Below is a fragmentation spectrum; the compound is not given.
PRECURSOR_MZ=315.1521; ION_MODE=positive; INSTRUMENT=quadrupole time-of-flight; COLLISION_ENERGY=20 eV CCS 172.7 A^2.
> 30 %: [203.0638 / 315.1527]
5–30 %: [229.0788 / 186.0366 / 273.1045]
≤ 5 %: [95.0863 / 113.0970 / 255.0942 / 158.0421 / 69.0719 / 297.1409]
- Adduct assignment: [M+H]+
- Which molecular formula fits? C15H20F2N2O3
- Elucidated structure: CC1CC(NC(=O)c2cccc(OCC(F)F)n2)CC(C)O1
- Name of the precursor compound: 6-(2,2-difluoroethoxy)-N-(2,6-dimethyloxan-4-yl)pyridine-2-carboxamide
